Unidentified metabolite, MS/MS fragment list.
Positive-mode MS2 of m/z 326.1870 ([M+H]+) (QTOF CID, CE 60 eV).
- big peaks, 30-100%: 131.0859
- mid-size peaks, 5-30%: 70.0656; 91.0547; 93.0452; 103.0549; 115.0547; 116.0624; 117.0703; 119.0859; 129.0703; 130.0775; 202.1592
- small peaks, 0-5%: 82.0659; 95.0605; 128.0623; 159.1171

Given [M+H]+, one obtains M = 326.1870 - 1.0073 = 325.1797 Da.
Formula: C19H23N3O2, +2.1 ppm, RDBE 10 (one of 27 candidates at 10 ppm).
Interpreting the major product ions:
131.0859 C10H11+, loss of C9H13N3O2
117.0703 C9H9+, loss of C10H15N3O2
103.0549 C8H7+, loss of C11H17N3O2
91.0547 C7H7+, loss of C12H17N3O2; benzyl/tropylium
70.0656 C4H8N+, loss of C15H16N2O2
Matched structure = 5-{[4-(4-ethylphenyl)piperidin-1-yl]methyl}pyrazine-2-carboxylic acid, C19H23N3O2, CCc1ccc(C2CCN(Cc3cnc(C(=O)O)cn3)CC2)cc1
